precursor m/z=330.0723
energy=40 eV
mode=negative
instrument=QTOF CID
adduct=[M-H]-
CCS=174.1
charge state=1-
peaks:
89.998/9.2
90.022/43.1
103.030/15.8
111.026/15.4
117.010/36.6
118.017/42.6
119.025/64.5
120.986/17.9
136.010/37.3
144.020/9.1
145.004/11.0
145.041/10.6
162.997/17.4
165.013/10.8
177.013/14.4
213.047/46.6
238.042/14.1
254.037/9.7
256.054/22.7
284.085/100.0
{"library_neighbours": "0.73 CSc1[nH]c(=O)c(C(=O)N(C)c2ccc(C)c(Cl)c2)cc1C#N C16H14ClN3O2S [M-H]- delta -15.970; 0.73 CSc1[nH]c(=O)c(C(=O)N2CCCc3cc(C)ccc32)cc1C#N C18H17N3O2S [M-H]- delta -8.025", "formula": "C16H14FN3O2S", "precursor_ion": "C16H13FN3O2S-", "smiles": "c1(C(=O)N(CC)c2ccc(F)cc2)cc(C#N)c(SC)[nH]c1=O"}
